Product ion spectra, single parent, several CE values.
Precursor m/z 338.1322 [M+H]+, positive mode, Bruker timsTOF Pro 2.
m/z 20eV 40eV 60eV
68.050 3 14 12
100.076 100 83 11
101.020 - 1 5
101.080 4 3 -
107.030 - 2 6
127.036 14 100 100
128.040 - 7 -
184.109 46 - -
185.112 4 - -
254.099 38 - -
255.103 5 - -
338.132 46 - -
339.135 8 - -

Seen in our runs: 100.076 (C5H10NO+) tops the low-energy scan, 127.036 (C7H5F2+) tops the high-energy scan.
1. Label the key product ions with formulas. 254.099 C13H14F2NO2+; 127.036 C7H5F2+; 100.076 C5H10NO+; 68.050 C4H6N+
2. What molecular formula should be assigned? C16H17F2N3O3
3. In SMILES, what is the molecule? COC1CC(c2nc(C)no2)N(C(=O)Cc2ccc(F)cc2F)C1
